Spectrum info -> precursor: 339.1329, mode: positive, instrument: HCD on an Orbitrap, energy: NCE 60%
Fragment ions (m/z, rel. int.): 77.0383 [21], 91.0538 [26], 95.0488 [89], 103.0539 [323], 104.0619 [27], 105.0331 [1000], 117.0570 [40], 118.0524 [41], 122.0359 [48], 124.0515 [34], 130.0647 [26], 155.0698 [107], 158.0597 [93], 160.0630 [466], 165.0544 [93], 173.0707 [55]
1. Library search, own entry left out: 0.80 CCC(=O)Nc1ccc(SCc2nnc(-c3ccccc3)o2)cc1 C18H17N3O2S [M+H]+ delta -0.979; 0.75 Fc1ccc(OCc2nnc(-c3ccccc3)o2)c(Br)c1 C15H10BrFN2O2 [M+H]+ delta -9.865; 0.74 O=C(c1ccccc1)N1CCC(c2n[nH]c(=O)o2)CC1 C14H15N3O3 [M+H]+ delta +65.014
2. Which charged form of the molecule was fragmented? [M+H]+
3. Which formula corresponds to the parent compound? C19H18N2O4
4. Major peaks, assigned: 165.0544 C9H9O3+; 160.0630 C9H8N2O+; 124.0515 C7H8O2+; 122.0359 C7H6O2+; 118.0524 C7H6N2+; 105.0331 C7H5O+; 103.0539 C8H7+; 95.0488 C6H7O+
5. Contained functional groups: ester; benzene ring
6. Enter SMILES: c1(COc2ccc(C(=O)OCCC)cc2)nnc(-c2ccccc2)o1
